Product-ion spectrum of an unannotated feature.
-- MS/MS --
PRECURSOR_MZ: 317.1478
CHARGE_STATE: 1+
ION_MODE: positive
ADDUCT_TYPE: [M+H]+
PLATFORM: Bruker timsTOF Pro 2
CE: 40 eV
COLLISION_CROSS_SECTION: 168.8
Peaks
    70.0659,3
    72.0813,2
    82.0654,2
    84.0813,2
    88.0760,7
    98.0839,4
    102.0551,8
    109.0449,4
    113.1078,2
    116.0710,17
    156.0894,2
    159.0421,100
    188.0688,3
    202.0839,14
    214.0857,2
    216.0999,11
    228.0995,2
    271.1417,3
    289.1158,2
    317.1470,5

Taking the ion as [M+H]+, the neutral mass is 317.1478 - 1.0073 = 316.1405 Da.
10 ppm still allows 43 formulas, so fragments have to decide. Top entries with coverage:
C10H25N2O7P +1.9 ppm, 96%
C15H19F3N2O2 +2.1 ppm, 100%
C13H16N8O2 +2.9 ppm, 98%
C11H26FN2O3PS +6.2 ppm, 97%
C14H21FN2O5 -9.3 ppm, 98%
Both C15H19F3N2O2 and C13H16N8O2 account for the product ions equally. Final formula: C15H19F3N2O2 (+2.1 ppm, RDBE 6).
How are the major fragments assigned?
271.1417 C14H18F3N2+, loss of formic acid (or H2O + CO) (CH2O2)
216.0999 C11H13F3N+, loss of C4H7NO2
202.0839 C10H11F3N+, loss of C5H9NO2
159.0421 C8H6F3+, loss of C7H14N2O2
116.0710 C5H10NO2+, loss of C10H10F3N
109.0449 C7H6F+, loss of C8H14F2N2O2
102.0551 C4H8NO2+, loss of C11H12F3N
98.0839 C5H10N2+, loss of C10H10F3O2
88.0760 C4H10NO+, loss of C11H10F3NO
Interpreted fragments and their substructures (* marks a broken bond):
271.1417 *CN1CCCN(Cc2ccc(C(F)(F)F)cc2)CC1
159.0421 *Cc1ccc(C(F)(F)F)cc1
98.0839 *N1CCCN(*)CC1
Hence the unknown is O=C(O)CN1CCCN(Cc2ccc(C(F)(F)F)cc2)CC1, corresponding to C15H19F3N2O2.
